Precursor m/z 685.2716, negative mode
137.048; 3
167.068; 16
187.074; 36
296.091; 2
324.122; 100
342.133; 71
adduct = [2M-H]-
neutral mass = 343.1395
formula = C17H20F3NO3
precursor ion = C34H39F6N2O6-
fragments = 187.074 C10H10F3-, 167.068 C10H9F2-
rdbe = 7
smiles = CC(C)(CNC(=O)C1CCC1C(=O)O)c1ccc(C(F)(F)F)cc1
instrument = Bruker timsTOF Pro 2
collision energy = 60 eV
ccs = 252.4
